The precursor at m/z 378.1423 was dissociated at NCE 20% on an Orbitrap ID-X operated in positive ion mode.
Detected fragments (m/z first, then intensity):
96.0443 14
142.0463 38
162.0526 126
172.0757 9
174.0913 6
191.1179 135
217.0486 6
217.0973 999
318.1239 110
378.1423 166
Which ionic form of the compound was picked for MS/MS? [M+H]+
Calc. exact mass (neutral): 377.1351
What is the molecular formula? C19H18F3N3O2
Resolved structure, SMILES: c1ccc(NC(=O)NCC2CC(=O)N(c3ccccc3)C2)c(C(F)(F)F)c1
